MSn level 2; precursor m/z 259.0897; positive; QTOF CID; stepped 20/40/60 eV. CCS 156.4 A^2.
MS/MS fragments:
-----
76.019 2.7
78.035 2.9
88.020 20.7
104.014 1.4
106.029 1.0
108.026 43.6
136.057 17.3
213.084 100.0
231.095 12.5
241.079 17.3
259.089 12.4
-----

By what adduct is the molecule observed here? [M+H]+. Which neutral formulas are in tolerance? C14H14N2OS (-1.0 ppm), C11H12F2N2O3 (+3.2 ppm), C8H16F2N2O3S (-9.9 ppm); 25 CHNOPSFCl formulas within 10 ppm. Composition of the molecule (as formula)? C11H12F2N2O3. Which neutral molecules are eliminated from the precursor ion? CH2O2 (formic acid (or H2O + CO)) to 213.084. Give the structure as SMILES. CCN(CC(F)F)C(=O)c1ccnc(C(=O)O)c1.
